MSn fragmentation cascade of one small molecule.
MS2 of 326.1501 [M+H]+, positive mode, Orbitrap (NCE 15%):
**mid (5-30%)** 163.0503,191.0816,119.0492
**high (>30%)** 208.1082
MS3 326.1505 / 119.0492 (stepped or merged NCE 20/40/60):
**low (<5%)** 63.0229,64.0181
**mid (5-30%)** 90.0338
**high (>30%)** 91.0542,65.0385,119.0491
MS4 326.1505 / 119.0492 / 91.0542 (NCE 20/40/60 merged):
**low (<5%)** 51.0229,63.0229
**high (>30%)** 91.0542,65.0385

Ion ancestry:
C18H20N3O3+, minus C10H13N3O2 gives C8H7O+, minus CO gives C7H7+
State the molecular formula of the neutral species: C18H19N3O3
Translate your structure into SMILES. CN(C)C(=O)c1cccc(NC(=O)NC2COc3ccccc32)c1
